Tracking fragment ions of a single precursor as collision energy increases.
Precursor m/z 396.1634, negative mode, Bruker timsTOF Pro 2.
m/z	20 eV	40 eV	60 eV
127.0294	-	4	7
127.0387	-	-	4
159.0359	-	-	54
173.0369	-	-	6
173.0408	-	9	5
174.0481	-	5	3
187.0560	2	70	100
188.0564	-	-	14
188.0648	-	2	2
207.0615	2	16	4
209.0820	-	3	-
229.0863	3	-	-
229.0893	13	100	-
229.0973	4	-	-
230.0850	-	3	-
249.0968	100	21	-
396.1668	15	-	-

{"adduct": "[M-H]-", "formula": "C21H21F2N5O", "name": "3-[(2,3-difluorophenyl)methyl]-N-(2-phenylethyl)-5H,6H,7H,8H-[1,2,4]triazolo[4,3-a]pyrazine-7-carboxamide", "smiles": "c1(Cc2nnc3n2CCN(C(=O)NCCc2ccccc2)C3)cccc(F)c1F"}
